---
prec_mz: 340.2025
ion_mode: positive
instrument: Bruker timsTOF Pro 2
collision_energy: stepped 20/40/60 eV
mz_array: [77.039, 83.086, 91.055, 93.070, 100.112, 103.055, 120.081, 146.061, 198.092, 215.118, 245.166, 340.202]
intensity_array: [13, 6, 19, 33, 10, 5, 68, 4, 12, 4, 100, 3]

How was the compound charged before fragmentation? [M+H]+
Formula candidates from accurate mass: C20H25N3O2 (+1.6 ppm), C13H30FN5S2 (+7.5 ppm), C13H30N3O5P (+8.6 ppm), C8H22F5N9 (+10.0 ppm); 29 CHNOPSFCl formulas within 10 ppm
Write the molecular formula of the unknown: C20H25N3O2
Molecular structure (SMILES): O=C(NCc1ccc(Cn2ccccc2=O)cc1)NCC1CCCC1
Name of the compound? 3-(cyclopentylmethyl)-1-({4-[(2-oxo-1,2-dihydropyridin-1-yl)methyl]phenyl}methyl)urea
